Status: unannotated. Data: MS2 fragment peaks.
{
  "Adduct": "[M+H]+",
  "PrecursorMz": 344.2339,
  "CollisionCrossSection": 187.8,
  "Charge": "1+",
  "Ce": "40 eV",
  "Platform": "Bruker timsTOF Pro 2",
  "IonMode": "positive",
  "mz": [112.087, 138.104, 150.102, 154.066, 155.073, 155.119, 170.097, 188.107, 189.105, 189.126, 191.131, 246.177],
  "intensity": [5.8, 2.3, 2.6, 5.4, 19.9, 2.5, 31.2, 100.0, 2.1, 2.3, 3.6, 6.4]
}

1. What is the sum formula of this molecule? C20H29N3O2
2. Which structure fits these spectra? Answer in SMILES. Cc1ccc(N2CCCC2)c(C(=O)NCCNC(=O)C2CCCC2)c1
